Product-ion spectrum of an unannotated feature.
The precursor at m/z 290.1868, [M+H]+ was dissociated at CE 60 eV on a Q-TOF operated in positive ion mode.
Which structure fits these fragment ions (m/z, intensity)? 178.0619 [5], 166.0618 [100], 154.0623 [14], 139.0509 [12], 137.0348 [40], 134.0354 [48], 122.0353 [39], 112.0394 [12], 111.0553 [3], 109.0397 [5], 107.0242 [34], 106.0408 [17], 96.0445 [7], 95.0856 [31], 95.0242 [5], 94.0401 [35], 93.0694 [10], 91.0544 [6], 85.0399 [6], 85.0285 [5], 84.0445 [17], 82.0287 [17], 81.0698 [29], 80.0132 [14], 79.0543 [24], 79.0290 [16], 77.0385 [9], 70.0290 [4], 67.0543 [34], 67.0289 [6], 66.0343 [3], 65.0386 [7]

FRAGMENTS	166.0618 C7H8N3O2+, 137.0348 C6H5N2O2+, 134.0354 C6H4N3O+, 122.0353 C5H4N3O+, 107.0242 C5H3N2O+, 95.0856 C7H11+, 94.0401 C4H4N3+, 67.0543 C5H7+
FORMULA	C16H23N3O2
SMILES	COC(=O)c1cnc(N2CCCC2C2CCCCC2)nc1
